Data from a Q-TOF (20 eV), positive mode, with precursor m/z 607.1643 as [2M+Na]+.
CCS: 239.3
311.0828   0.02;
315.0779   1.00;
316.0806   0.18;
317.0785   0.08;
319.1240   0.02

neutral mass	292.0882
formula	C14H16N2O3S
